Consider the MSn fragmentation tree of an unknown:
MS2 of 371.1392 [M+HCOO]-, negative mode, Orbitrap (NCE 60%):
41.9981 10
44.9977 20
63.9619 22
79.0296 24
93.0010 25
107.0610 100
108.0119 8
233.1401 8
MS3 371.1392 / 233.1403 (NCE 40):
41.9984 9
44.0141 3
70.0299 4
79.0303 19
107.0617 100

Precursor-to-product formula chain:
C15H23N4O5S-, minus C3H6O4S gives C12H17N4O-
{"formula": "C14H22N4O3S", "smiles": "CCc1ncncc1C(=O)NC1CCN(S(=O)(=O)CC)CC1", "name": "N-[1-(ethanesulfonyl)piperidin-4-yl]-4-ethylpyrimidine-5-carboxamide"}
